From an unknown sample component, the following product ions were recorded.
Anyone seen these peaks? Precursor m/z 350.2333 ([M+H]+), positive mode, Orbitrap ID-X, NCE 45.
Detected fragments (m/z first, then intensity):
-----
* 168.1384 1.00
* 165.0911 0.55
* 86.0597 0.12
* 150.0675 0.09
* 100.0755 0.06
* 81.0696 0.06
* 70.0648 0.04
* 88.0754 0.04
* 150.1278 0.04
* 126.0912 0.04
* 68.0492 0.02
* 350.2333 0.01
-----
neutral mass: 349.2253
precursor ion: C20H32NO4+
fragments: 168.1384 C10H18NO+, 165.0911 C10H13O2+, 150.0675 C9H10O2+, 100.0755 C5H10NO+, 88.0754 C4H10NO+, 86.0597 C4H8NO+, 81.0696 C6H9+, 70.0648 C4H8N+
diagnostic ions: 70.0648 = pyrrolinium (proline/pyrrolidine immonium)
formula: C20H31NO4
rdbe: 6
class: Benzenoids > Phenols > Tyrosols and derivatives
groups: alcohol, methoxy, tertiary amine, benzene ring, pyrrolidine
name: Vernakalant
smiles: C(Cc1ccc(OC)c(OC)c1)OC1CCCCC1N1CCC(O)C1
